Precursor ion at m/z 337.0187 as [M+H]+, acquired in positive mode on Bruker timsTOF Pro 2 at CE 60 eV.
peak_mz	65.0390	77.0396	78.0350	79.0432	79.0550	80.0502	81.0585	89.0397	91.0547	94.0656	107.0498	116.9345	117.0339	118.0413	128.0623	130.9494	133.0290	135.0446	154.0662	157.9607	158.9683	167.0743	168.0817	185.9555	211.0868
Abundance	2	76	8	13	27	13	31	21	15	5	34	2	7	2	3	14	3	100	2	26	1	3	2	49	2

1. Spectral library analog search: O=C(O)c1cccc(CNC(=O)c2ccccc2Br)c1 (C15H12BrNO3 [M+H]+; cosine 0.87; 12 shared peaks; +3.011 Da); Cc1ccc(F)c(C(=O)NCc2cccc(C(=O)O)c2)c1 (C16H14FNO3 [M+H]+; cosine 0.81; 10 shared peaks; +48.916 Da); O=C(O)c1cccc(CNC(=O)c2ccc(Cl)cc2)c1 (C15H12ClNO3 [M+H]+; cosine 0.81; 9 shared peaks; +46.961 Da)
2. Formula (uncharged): C14H13BrN2O3
3. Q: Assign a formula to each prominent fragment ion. 185.9555 C6H5BrNO+, 157.9607 C5H5BrN+, 135.0446 C8H7O2+, 107.0498 C7H7O+, 89.0397 C7H5+, 81.0585 C5H7N+, 79.0550 C6H7+, 77.0396 C6H5+
4. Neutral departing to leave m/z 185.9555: C8H9NO2
5. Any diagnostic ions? 91.0547 = benzyl/tropylium, 77.0396 = phenyl
6. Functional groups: carboxylic acid; amide; benzene ring; aryl bromide
7. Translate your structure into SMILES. c1(CNC(=O)c2cc(Br)cn2C)cccc(C(=O)O)c1
